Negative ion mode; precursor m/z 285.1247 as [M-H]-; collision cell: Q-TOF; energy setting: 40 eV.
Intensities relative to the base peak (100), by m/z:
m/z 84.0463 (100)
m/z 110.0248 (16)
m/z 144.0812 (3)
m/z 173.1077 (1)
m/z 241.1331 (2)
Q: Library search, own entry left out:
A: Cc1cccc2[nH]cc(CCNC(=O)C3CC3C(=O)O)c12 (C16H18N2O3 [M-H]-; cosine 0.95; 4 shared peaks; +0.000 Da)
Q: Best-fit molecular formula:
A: C16H18N2O3
Q: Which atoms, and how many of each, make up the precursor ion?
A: C16H17N2O3-
Q: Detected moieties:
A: carboxylic acid, amide, benzene ring, indole
Q: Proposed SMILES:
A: Cc1ccc2c(CCNC(=O)C3CC3C(=O)O)c[nH]c2c1
Q: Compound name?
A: 2-{[2-(6-methyl-1H-indol-3-yl)ethyl]carbamoyl}cyclopropane-1-carboxylic acid
